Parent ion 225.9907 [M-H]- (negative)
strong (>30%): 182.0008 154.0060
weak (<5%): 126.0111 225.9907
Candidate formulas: C7H2FN3O5 (+0.6 ppm), C6H8F2NO2PS (-0.7 ppm), C7H8ClF2NOS (-1.5 ppm), C9H6ClNO4 (-2.5 ppm), C10H7ClFNS (+3.5 ppm); 8 CHNOPSFCl formulas within 5 ppm. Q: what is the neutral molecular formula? C9H6ClNO4. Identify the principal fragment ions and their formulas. 182.0008 C8H5ClNO2-, 154.0060 C7H5ClNO-, 126.0111 C6H5ClN-. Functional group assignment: carboxylic acid, benzene ring, aryl chloride. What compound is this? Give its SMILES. c1(Cl)ccc2oc(=O)n(CC(=O)O)c2c1. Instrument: Orbitrap ID-X. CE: NCE 15%.
